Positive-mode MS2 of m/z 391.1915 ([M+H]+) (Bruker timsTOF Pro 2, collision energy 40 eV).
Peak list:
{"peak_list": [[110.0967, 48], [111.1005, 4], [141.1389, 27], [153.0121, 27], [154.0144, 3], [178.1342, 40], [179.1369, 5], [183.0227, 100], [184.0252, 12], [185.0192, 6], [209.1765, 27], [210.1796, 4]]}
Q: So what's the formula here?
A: C18H26N6O2S
Q: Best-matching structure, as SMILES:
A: C(CN1CCC(N(C)C(=O)Nc2nc3c(s2)COCC3)CC1)n1cccn1
Q: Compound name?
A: 1-methyl-3-{4H,6H,7H-pyrano[4,3-d][1,3]thiazol-2-yl}-1-{1-[2-(1H-pyrazol-1-yl)ethyl]piperidin-4-yl}urea
